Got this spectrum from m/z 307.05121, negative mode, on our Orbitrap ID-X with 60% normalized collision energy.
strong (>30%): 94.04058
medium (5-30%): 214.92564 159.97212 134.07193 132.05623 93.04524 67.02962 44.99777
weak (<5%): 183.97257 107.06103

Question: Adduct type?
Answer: [M-H]-
Question: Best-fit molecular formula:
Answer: C14H14Cl2N4
Question: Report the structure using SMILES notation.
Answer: Clc1ccc(N2CCC(Nc3cnccn3)C2)cc1Cl
